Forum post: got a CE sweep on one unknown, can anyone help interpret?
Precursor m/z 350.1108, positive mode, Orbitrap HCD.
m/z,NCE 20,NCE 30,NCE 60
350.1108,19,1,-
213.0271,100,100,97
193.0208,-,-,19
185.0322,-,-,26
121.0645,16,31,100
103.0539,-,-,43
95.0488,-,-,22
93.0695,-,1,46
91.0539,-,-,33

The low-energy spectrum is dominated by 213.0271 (C9H4F3N2O+), the high-energy spectrum by 121.0645 (C8H9O+).
{"adduct": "[M+H]+", "fragments": "213.0271 C9H4F3N2O+; 193.0208 C9H3F2N2O+; 185.0322 C8H4F3N2+; 121.0645 C8H9O+; 103.0539 C8H7+; 95.0488 C6H7O+; 93.0695 C7H9+; 91.0539 C7H7+", "formula": "C17H14F3N3O2", "smiles": "O=C(NCCc1ccc(O)cc1)c1ccc2nc(C(F)(F)F)[nH]c2c1"}
